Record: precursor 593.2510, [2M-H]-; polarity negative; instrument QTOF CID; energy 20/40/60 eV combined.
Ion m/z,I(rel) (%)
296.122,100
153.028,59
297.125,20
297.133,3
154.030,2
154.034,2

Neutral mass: 297.1289
Provide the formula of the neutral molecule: C14H17F2N3O2
MS2 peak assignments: 296.122 C14H16F2N3O2-
